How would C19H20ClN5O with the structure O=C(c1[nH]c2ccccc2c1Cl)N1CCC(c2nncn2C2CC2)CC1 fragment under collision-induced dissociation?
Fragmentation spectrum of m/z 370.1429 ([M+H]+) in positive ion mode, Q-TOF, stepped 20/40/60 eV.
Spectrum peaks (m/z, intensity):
370.143 70;
219.125 88;
193.146 100;
191.130 7;
178.006 26;
176.119 8;
150.011 16;
123.000 9
Collision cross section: 188.2
